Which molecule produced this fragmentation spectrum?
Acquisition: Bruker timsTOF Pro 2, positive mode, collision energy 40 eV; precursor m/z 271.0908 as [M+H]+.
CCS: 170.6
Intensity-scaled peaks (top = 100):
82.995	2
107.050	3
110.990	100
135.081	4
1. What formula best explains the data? C15H14N2OS
2. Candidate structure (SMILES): CC(C)(C#N)c1ccc(NC(=O)c2cccs2)cc1
